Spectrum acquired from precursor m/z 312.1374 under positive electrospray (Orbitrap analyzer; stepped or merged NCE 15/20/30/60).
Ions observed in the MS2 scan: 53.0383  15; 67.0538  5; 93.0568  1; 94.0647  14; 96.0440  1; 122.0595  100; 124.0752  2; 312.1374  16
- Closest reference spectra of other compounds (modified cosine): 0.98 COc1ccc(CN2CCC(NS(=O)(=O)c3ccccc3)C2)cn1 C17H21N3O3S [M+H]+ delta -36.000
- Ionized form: [M+H]+
- Elemental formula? C14H21N3O3S
- Which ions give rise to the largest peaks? 122.0595 C7H8NO+, 94.0647 C6H8N+, 67.0538 C5H7+, 53.0383 C4H5+
- Note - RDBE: 6
- Write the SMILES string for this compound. COc1ccc(CN2CCN(S(=O)(=O)C3CC3)CC2)cn1
- Any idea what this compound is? 1-(CYCLOPROPANESULFONYL)-4-[(6-METHOXYPYRIDIN-3-YL)METHYL]PIPERAZINE
